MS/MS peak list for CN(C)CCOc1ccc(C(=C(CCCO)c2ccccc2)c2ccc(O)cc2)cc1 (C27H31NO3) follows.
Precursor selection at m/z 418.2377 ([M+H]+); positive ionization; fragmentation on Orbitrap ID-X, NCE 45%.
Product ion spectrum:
High at m/z 72.0806 [C4H10N+].
Mid at m/z 44.0494 [C2H6N+].
Low at m/z 70.0649 [C4H8N+].
